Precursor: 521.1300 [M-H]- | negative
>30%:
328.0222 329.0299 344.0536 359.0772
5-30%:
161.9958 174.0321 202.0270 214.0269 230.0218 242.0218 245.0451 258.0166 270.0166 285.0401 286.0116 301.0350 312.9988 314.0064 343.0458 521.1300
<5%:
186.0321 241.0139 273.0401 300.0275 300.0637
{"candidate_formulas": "C24H26O13 (-0.1 ppm), C22H19F5N8S (-0.1 ppm), C27H30ClF2O2PS (+2.3 ppm), C21H27ClN8O2S2 (-2.7 ppm), C18H28ClFN8O3S2 (-4.9 ppm); 291 CHNOPSFCl formulas within 5 ppm", "formula": "C24H26O13", "fragments": "359.0772 C18H15O8-; 344.0536 C17H12O8-; 343.0458 C17H11O8-; 286.0116 C14H6O7-; 230.0218 C12H6O5-", "class": "Isoflavonoids", "smiles": "COc1cc(-c2coc3cc(OC4OC(CO)C(O)C(O)C4O)c(OC)c(O)c3c2=O)cc(O)c1OC", "name": "Iridin", "reported_from": "Iris domestica, Iris tectorum, Iris pseudopumila, Iris pseudacorus and 9 more", "instrument": "Orbitrap ID-X, MSn scans merged into one pseudo-MS2", "collision_energy": "stepped or merged NCE 20/30/40/60"}
